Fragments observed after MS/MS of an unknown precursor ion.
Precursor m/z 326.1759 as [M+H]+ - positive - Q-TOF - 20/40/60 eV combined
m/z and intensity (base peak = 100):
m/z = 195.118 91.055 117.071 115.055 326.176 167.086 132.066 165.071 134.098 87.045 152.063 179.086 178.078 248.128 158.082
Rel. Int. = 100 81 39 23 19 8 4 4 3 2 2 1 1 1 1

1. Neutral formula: C20H23NO3
2. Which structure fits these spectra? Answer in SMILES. CC(NC(=O)C1COCCO1)C(c1ccccc1)c1ccccc1
